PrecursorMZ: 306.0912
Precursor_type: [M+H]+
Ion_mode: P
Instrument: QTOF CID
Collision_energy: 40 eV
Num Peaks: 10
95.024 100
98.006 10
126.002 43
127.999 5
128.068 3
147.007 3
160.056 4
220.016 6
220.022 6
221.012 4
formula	C14H15N3O3S
smiles	O=C(O)c1csc(NC(=O)c2ccnn2C2CCCC2)c1
